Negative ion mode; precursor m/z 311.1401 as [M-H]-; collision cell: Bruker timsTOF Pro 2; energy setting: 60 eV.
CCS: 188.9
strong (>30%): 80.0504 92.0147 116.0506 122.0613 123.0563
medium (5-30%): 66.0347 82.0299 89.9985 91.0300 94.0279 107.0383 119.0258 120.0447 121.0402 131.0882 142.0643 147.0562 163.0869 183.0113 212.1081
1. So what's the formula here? C18H20N2O3
2. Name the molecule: 1-methyl-5-(2-methyl-4-phenylpyrrolidine-1-carbonyl)-1H-pyrrole-2-carboxylic acid
3. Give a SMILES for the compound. CC1CC(c2ccccc2)CN1C(=O)c1ccc(C(=O)O)n1C
